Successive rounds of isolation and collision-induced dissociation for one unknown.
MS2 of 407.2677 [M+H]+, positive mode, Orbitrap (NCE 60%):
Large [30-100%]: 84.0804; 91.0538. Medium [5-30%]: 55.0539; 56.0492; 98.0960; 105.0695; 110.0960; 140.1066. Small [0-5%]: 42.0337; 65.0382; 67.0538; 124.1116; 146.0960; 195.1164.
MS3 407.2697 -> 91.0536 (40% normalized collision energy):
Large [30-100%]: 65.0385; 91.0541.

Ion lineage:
C26H35N2O2+ -(C19H28N2O2)-> C7H7+
1. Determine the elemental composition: C26H34N2O2
2. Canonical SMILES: c1ccc(C)cc1CC(=O)N1CCC(N2CCCC2COCc2ccccc2)CC1
